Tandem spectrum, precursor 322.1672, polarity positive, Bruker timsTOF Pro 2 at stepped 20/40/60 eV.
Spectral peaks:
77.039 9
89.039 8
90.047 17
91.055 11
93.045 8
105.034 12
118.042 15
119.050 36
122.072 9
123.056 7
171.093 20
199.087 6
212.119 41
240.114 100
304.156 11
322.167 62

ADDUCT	[M+H]+
FORMULA	C18H19N5O
GROUPS	amide; benzene ring; pyrazole
SMILES	Cc1cnn(Cc2ccc(C(=O)Nc3cc4n(n3)CCC4)cc2)c1
